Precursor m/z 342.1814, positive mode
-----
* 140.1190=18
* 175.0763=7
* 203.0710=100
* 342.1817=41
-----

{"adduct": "[M+H]+", "formula": "C19H23N3O3", "fragments": "203.0710 C12H11O3+, 175.0763 C11H11O2+, 140.1190 C7H14N3+", "groups": "amide; benzene ring; pyrazole", "smiles": "Cc1[nH]ncc1CCCNC(=O)C1CC1c1ccc2c(c1)OCCO2", "instrument": "Bruker timsTOF Pro 2", "collision_energy": "20 eV", "ccs": "179.0"}
